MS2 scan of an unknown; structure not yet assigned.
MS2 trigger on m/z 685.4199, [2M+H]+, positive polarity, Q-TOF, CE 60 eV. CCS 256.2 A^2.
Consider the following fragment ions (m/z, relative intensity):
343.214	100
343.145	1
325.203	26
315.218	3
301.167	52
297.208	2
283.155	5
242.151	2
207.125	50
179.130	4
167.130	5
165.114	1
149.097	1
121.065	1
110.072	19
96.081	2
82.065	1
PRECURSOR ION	C38H53N8O4+
FRAGMENTS	343.214 C19H27N4O2+; 301.167 C16H21N4O2+; 207.125 C10H15N4O+
FORMULA	C19H26N4O2
SMILES	CC(C)c1ccccc1OCC(=O)N1CCC(c2nncn2C)CC1
